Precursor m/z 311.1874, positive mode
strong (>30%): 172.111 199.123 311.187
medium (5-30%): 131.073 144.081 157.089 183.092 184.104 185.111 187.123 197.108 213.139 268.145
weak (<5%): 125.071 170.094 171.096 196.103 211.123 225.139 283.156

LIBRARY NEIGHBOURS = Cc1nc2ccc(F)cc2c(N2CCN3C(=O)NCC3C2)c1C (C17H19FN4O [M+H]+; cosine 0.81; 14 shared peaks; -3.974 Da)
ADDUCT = [M+H]+
NEUTRAL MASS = 310.1794
FORMULA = C18H22N4O
PRECURSOR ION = C18H23N4O+
FRAGMENTS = 199.123 C13H15N2+, 187.123 C12H15N2+, 183.092 C12H11N2+, 172.111 C12H14N+, 157.089 C11H11N+
SMILES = CCc1c(C)nc2ccccc2c1N1CCN2C(=O)NCC2C1
INSTRUMENT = Bruker timsTOF Pro 2
COLLISION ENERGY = 40 eV
CCS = 176.1
